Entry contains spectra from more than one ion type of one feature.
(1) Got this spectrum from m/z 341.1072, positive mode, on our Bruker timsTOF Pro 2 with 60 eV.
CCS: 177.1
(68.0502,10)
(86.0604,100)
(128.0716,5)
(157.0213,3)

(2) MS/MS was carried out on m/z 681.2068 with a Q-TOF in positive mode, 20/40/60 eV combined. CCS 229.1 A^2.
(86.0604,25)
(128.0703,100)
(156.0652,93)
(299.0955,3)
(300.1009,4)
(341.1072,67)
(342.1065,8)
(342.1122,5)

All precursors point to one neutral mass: 340.0999 from 341.1072 as [M+H]+; 340.0998 from 681.2068 as [2M+H]+.
Formula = C16H18ClFN2O3
Fragments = from the [M+H]+ precursor, 128.0716 C6H10NO2+, 86.0604 C4H8NO+, 68.0502 C4H6N+
Smiles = CC(=O)N1CC(O)CC1C(=O)N1CCc2c(Cl)cc(F)cc2C1
